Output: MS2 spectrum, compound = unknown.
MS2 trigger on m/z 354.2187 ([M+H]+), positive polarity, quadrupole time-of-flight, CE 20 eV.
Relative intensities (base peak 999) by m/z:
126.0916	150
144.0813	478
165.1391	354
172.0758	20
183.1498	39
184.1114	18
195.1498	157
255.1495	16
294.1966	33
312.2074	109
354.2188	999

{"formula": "C21H27N3O2", "smiles": "CC(=O)N(CC1CCCN1C(=O)Cn1c(C)cc2ccccc21)C1CC1"}
